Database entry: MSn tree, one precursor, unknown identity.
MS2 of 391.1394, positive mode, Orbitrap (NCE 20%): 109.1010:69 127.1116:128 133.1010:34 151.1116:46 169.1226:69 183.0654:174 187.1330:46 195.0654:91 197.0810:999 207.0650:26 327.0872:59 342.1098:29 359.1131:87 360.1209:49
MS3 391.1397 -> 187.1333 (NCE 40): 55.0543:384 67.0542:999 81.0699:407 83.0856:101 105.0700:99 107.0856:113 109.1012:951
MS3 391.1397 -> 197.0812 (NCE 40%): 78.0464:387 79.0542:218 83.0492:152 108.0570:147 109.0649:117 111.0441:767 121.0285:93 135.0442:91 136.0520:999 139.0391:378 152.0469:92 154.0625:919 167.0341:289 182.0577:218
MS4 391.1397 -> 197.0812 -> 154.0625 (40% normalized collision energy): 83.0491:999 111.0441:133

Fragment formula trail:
C20H23O8+ -(C10H10O4)-> C10H13O4+ -(C2H3O)-> C8H10O3+
{"adduct": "[M+H]+", "formula": "C20H22O8", "class": "Phenylpropanoids and polyketides > Isoflavonoids > Isoflavanquinones", "smiles": "COC1=C(OC)C(=O)C(C2COc3c(cc(OC)c(OC)c3OC)C2)=CC1=O", "name": "Abruquinone b", "main_family": "Fabaceae"}
